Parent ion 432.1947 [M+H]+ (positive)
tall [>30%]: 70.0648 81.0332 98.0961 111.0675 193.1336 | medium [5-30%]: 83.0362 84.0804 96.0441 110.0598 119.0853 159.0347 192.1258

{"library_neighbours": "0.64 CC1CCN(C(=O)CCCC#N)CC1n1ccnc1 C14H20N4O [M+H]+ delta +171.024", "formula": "C22H29N3O4S", "diagnostic_ions": "84.0804 = tetrahydropyridinium (piperidine type)", "smiles": "O=C(C[S+]([O-])Cc1ccco1)NCC=CCOc1cc(CN2CCCCC2)ccn1", "name": "lafutidine", "instrument": "Orbitrap ID-X", "collision_energy": "NCE 60%"}
